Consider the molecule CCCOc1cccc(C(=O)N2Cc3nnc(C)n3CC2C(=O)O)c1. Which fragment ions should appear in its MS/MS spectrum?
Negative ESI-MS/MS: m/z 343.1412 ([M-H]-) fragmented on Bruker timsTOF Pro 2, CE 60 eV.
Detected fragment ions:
abundant, above 30% of base peak:
92.027 160.040
less abundant, 5-30%:
135.046 135.081 146.024
low abundance, below 5%:
106.043 177.091 204.102
CCS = 182.8
